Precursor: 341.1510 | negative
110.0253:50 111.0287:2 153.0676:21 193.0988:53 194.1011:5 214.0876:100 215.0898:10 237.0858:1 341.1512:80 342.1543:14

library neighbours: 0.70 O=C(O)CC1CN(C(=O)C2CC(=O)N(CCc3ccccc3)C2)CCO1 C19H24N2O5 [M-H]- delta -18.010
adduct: [M-H]-
formula: C19H22N2O4
smiles: O=C(O)CC1CN(C(=O)c2cccn2CCc2ccccc2)CCO1
name: 2-{4-[1-(2-phenylethyl)-1H-pyrrole-2-carbonyl]morpholin-2-yl}acetic acid
instrument: Bruker timsTOF Pro 2
collision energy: 20 eV
ccs: 183.1
